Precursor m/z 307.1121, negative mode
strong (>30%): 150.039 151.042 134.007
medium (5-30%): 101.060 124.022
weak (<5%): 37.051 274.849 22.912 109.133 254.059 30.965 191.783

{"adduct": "[M-H]-", "formula": "C15H20N2O3S", "precursor_ion": "C15H19N2O3S-", "groups": "carboxylic acid; amide; secondary amine; thioether; benzene ring", "smiles": "CCCC(NCC(=O)N1CCSc2ccccc21)C(=O)O", "name": "2-{[2-(3,4-dihydro-2H-1,4-benzothiazin-4-yl)-2-oxoethyl]amino}pentanoic acid", "instrument": "Bruker timsTOF Pro 2", "collision_energy": "40 eV", "ccs": "253.2"}
